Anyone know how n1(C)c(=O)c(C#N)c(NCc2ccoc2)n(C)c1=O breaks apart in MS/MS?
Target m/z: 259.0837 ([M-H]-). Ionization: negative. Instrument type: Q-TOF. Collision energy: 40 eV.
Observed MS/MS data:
strong (>30%): 145.041 118.030 64.008 79.031 179.058 [C7H7N4O2-]
medium (5-30%): 117.046 259.085 [C12H11N4O3-] 122.036 [C5H4N3O-] 65.999 164.046 [C7H6N3O2-] 107.025 [C5H3N2O-] 150.030 [C6H4N3O2-] 149.023 65.015
weak (<5%): 105.022 121.028
Collision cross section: 156.9
